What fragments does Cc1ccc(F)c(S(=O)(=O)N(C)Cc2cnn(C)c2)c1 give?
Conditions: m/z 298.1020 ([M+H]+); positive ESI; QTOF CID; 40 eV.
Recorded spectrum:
Abundant [> 30 %]	95.0614,109.0460 [C7H6F+],124.0882
Less abundant [5–30 %]	83.0299,83.0609 [C4H7N2+],110.0724,137.0521,173.0081 [C7H6FO2S+]
